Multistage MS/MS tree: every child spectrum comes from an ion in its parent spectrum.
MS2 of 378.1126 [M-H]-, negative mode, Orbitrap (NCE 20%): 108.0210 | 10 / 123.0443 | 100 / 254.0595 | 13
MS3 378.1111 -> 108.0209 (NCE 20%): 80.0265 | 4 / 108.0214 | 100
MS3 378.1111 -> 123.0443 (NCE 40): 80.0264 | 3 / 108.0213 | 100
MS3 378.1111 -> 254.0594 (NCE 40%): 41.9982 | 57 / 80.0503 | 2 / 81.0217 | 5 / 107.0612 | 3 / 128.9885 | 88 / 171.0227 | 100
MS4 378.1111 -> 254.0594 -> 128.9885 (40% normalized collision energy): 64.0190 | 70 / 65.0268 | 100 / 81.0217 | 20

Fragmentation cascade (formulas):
C17H20N3O5S- -(C10H13N3O3S)-> C7H7O2-
C17H20N3O5S- -(C7H8O2)-> C10H12N3O3S- -(C6H9N2O)-> C4H3NO2S-
1. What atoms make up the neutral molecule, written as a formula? C17H21N3O5S
2. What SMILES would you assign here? COc1ccccc1OCCNS(=O)(=O)c1cc2n(c1)CCCNC2=O
